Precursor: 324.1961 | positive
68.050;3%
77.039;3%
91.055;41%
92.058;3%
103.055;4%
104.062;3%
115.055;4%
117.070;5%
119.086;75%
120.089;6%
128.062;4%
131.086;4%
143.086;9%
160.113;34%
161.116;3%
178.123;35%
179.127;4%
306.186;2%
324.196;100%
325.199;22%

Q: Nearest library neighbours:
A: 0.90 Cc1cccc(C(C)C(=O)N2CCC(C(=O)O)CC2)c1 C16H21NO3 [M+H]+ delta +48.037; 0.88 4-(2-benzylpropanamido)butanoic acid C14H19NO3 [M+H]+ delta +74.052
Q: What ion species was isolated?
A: [M+H]+
Q: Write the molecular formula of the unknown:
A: C21H25NO2
Q: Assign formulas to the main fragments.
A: 178.123 C11H16NO+; 160.113 C11H14N+; 143.086 C11H11+; 119.086 C9H11+; 91.055 C7H7+
Q: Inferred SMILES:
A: c1cccc(C2(CO)CCN(C(=O)Cc3cc(C)ccc3C)C2)c1
Q: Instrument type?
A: Bruker timsTOF Pro 2
Q: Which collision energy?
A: 20/40/60 eV combined
Q: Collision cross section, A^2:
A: 182.0
